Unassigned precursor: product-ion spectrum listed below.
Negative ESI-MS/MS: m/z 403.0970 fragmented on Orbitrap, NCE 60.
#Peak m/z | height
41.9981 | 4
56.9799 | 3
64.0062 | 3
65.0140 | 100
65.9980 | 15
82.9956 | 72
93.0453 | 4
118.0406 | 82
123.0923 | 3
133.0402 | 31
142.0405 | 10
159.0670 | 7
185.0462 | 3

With [M-H]- as the ion type, we get M = 403.0970 + 1.0073 = 404.1043.
Elemental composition C20H16N6O2S (-3.1 ppm, RDBE 16), picked from 104 formulas within 5 ppm.
Fragment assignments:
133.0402 C7H5N2O-, loss of C13H10N4OS
82.9956 C4H3S-, loss of C16H12N6O2
65.0140 C3HN2-, loss of C17H14N4O2S
41.9981 CNO-, loss of C19H15N5OS; cyanate
Product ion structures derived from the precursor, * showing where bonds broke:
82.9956 *c1cccs1
Compound: n1cc(C(=O)Nc2cccc(NC(=O)c3cccs3)c2)c(N)n1-c1ccccn1; Formula: C20H16N6O2S
